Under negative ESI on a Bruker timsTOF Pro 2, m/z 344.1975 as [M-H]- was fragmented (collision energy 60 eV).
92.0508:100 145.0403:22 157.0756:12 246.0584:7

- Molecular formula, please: C19H27N3O3
- Annotated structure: C1(NC(=O)c2ccccc2NC(=O)CN2CCCC(CCO)C2)CC1
